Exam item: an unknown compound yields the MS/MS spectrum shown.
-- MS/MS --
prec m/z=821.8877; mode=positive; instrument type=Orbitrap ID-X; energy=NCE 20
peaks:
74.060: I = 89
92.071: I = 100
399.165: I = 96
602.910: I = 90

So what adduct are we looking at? [M+H]+. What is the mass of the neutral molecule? 820.8803. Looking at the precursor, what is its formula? C19H27I3N3O9+. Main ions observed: 92.071 C3H10NO2+; 74.060 C3H8NO+. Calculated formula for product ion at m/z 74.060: C3H8NO+. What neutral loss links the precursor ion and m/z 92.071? C16H17I3N2O7. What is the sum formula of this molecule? C19H26I3N3O9. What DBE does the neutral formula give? 7. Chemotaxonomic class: Anilides. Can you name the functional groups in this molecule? amide; alcohol; benzene ring. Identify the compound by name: iohexol. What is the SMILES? CC(=O)N(CC(O)CO)c1c(I)c(C(=O)NCC(O)CO)c(I)c(C(=O)NCC(O)CO)c1I.
